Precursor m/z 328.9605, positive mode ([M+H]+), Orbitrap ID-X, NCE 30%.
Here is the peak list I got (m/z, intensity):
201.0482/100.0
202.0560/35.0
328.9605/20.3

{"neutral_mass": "327.9531", "precursor_ion": "C11H10IN2S+", "neutral_losses": "I (an iodine radical) to 202.0560, HI (hydrogen iodide) to 201.0482", "formula": "C11H9IN2S", "rdbe": "8", "smiles": "Cc1ccc(Sc2ncccc2I)nc1"}
